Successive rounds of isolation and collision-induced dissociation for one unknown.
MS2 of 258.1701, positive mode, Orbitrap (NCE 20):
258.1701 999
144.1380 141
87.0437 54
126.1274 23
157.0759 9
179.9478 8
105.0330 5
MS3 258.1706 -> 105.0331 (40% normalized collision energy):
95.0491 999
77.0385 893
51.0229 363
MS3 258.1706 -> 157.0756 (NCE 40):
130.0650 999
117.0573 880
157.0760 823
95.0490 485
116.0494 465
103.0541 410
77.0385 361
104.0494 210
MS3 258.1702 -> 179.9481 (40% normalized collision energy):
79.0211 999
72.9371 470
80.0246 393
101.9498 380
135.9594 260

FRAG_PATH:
C13H24NO4+ -(C6H19NO3)-> C7H5O+
Which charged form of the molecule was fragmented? [M+H]+
So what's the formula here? C13H23NO4
Structure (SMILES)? O1CCOC(C(=O)N2CCC(CC)(CO)CC2)C1
